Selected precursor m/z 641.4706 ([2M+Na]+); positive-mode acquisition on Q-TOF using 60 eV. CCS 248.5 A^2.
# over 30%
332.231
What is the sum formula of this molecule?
C17H31N3O2
Assign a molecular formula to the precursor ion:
C34H62N6NaO4+
Fragmentation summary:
332.231 C17H31N3NaO2+
RDBE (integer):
4
